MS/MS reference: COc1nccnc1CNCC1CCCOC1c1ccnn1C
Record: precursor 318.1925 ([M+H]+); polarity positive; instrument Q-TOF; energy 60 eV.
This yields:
93.0455, 100
123.0561, 27
95.0611, 25
121.0768, 6
122.0841, 5
167.1182, 4
107.0615, 3
94.0661, 3
80.0505, 2
Ion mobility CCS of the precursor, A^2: 175.2
